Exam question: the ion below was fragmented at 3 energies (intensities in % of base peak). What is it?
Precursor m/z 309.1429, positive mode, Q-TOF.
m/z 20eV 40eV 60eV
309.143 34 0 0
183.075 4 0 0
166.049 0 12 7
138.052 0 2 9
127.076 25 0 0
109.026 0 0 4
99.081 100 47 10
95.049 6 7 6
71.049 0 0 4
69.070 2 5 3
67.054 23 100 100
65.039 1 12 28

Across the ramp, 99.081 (C6H11O+) is the base peak at the low end and 67.054 (C5H7+) at the high end.
How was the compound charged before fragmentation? [M+H]+. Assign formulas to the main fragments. 166.049 C6H7F3NO+, 127.076 C7H11O2+, 99.081 C6H11O+, 67.054 C5H7+. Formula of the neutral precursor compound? C13H19F3N2O3. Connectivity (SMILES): COCC1(C(=O)N2CC(C(N)=O)C(C(F)(F)F)C2)CCC1. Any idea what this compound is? (3S,4S)-1-[1-(methoxymethyl)cyclobutanecarbonyl]-4-(trifluoromethyl)pyrrolidine-3-carboxamide.
